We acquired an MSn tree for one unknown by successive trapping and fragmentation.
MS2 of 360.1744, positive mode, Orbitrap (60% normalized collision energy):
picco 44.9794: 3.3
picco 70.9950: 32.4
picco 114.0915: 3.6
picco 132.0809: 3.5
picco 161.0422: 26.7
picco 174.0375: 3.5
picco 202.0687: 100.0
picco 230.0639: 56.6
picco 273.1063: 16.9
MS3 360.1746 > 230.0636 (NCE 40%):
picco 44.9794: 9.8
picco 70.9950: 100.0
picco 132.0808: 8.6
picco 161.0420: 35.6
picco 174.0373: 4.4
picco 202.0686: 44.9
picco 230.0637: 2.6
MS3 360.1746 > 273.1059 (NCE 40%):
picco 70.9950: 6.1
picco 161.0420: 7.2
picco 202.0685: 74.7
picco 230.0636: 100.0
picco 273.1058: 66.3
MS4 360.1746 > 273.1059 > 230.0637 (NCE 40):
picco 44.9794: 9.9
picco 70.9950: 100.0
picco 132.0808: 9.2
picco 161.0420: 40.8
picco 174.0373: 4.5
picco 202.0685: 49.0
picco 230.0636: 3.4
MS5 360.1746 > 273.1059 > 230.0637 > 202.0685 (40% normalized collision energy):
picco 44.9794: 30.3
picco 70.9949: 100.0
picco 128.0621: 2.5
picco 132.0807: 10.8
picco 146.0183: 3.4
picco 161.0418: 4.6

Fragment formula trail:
C19H26N3O2S+ -(C6H14N2O)-> C13H12NOS+
C19H26N3O2S+ -(C4H9NO)-> C15H17N2OS+ -(C2H5N)-> C13H12NOS+ -(CO)-> C12H12NS+
1. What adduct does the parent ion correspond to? [M+H]+
2. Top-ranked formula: C19H25N3O2S
3. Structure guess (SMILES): O1CCN(CCNC(=O)c2sc(-c3ccc(CC)cc3)nc2C)CC1
